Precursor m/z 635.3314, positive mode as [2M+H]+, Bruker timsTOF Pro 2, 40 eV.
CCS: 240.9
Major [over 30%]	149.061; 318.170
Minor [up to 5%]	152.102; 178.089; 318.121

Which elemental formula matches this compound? C18H23NO4
Major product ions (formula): 318.170 C18H24NO4+; 149.061 C9H9O2+
Output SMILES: COc1cc(C(=O)N2CCC(C(=O)O)C3CCCC32)ccc1C
